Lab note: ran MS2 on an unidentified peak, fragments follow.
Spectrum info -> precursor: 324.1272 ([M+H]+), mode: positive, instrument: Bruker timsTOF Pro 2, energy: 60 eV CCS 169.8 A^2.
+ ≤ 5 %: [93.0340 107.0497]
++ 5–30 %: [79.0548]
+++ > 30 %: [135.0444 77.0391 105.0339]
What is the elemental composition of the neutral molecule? C16H21NO4S. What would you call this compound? 7-[(1,3-dioxaindan-4-yl)methyl]-2lambda6-thia-7-azaspiro[4.5]decane-2,2-dione. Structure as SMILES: O=S1(=O)CCC2(CCCN(Cc3cccc4c3OCO4)C2)C1.
